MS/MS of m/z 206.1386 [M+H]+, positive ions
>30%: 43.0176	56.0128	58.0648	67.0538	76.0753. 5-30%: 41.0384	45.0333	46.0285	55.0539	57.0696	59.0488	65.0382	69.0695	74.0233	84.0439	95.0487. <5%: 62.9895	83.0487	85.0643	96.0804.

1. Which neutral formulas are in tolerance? C9H19NO4 (-0.4 ppm)
2. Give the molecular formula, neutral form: C9H19NO4
3. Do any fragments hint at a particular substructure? 57.0696 = butyl cation
4. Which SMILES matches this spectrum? N(CCCO)C(=O)C(O)C(C)(C)CO
5. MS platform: Orbitrap ID-X
6. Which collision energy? NCE 60%
